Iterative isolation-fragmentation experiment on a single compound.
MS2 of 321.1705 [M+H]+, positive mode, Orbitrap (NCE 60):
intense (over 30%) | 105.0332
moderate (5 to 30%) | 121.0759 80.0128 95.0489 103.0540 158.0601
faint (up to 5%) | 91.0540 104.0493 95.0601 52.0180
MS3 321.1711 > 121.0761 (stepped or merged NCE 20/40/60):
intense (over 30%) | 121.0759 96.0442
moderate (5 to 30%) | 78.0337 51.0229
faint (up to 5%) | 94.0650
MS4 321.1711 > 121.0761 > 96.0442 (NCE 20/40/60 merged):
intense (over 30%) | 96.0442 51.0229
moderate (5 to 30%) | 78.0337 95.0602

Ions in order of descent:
C19H21N4O+ -(C12H12N2O)-> C7H9N2+
Q: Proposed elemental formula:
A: C19H20N4O
Q: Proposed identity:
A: 1-[(5-PHENYL-1,2-OXAZOL-4-YL)METHYL]-4-(PYRIDIN-2-YL)PIPERAZINE
Q: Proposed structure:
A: c1ccc(-c2oncc2CN2CCN(c3ccccn3)CC2)cc1
